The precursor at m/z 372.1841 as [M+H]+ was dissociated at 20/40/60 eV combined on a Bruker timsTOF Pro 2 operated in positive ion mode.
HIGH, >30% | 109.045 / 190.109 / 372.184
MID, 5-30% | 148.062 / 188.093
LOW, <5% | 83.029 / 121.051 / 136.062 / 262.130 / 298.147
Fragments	262.130 C12H16N5O2+, 190.109 C9H12N5+, 188.093 C9H10N5+, 109.045 C7H6F+
Formula	C19H22FN5O2
Rdbe	11
Smiles	OC(COCc1ccccc1F)Cn1cnc2c(N3CCCC3)ncnc21
